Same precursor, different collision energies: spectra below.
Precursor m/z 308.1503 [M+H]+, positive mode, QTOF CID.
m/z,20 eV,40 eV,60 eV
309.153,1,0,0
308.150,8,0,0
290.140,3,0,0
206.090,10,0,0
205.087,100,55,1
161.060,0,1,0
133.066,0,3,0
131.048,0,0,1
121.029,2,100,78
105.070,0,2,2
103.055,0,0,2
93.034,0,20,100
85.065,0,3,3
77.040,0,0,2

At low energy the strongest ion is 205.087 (C12H13O3+), but at high energy 93.034 (C6H5O+) outgrows it.
FRAGMENTS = 205.087 C12H13O3+; 121.029 C7H5O2+; 93.034 C6H5O+
FORMULA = C16H21NO5
SMILES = CN(CCC(=O)O)C(=O)c1cccc(OCC2CCCO2)c1
